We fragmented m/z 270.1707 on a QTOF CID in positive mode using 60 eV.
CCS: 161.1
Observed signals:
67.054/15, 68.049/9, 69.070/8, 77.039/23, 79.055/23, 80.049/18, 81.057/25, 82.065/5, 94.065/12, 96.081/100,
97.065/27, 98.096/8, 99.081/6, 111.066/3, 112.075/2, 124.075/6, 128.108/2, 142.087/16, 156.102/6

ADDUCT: [M+H]+
FRAGMENTS: 97.065 C6H9O+; 96.081 C6H10N+; 81.057 C5H7N+
FORMULA: C14H23NO4
NAME: 1-(2,2-dimethylcyclopropanecarbonyl)-4-(methoxymethyl)piperidine-4-carboxylic acid
SMILES: COCC1(C(=O)O)CCN(C(=O)C2CC2(C)C)CC1
